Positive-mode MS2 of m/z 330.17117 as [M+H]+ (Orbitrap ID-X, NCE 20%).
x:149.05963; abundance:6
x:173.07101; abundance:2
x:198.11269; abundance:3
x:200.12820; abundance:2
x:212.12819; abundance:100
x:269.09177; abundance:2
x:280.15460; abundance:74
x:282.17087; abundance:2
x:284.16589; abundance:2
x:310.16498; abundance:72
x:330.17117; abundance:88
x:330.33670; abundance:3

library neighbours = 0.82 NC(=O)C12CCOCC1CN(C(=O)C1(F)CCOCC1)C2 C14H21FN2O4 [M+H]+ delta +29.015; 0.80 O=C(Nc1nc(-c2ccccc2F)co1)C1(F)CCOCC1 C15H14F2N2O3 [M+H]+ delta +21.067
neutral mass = 329.1639
candidate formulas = C16H24FNO5 (+0.1 ppm), C9H24FN7O3S (-2.0 ppm), C11H28ClN5O2S (-4.0 ppm); 19 CHNOPSFCl formulas within 5 ppm
formula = C16H24FNO5
neutral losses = FH (hydrogen fluoride) to 310.16498
rdbe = 5
smiles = O=C(O)C1CCC(C2CCN(C(=O)C3(F)CCOCC3)CC2)O1
